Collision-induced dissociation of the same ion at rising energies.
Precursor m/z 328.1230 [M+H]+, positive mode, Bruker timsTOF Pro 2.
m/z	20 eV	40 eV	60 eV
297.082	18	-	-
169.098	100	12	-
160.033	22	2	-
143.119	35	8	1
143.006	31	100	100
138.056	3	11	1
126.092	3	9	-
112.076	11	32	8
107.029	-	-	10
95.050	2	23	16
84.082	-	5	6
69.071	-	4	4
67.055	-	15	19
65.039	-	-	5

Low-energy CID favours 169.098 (C8H13N2O2+), whereas high-energy CID favours 143.006 (C7H5ClF+).
Main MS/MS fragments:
297.082 C14H15ClFN2O2+, 169.098 C8H13N2O2+, 160.033 C7H8ClFN+, 143.119 C7H15N2O+, 143.006 C7H5ClF+, 138.056 C7H8NO2+, 112.076 C6H10NO+, 67.055 C5H7+
Neutral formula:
C15H19ClFN3O2
Translate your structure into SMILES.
CNC(=O)C1CCCC1NC(=O)NCc1ccc(Cl)cc1F
Molecule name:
2-({[(4-chloro-2-fluorophenyl)methyl]carbamoyl}amino)-N-methylcyclopentane-1-carboxamide
